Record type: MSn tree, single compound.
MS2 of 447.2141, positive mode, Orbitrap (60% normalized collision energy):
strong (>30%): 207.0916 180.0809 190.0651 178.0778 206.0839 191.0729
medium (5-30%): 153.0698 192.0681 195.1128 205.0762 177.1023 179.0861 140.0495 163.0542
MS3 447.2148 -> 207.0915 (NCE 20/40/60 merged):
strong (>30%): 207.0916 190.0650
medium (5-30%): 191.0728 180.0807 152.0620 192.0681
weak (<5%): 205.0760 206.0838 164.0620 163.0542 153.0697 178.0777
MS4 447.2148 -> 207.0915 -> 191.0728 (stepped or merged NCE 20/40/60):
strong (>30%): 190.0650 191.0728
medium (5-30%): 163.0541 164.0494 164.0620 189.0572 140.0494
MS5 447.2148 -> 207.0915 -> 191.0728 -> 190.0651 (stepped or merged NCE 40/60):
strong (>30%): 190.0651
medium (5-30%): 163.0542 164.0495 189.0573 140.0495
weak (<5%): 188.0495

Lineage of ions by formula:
C24H27N6O3+ -(C10H16N4O3)-> C14H11N2+ -(H2N)-> C14H9N+ -(H)-> C14H8N+
Question: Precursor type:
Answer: [M+H]+
Question: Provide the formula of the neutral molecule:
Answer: C24H26N6O3
Question: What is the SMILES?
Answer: CCCc1nc(C(C)(C)O)c(C(=O)O)n1Cc1ccc(-c2ccccc2-c2nn[nH]n2)cc1
Question: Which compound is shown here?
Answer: Olmesartan
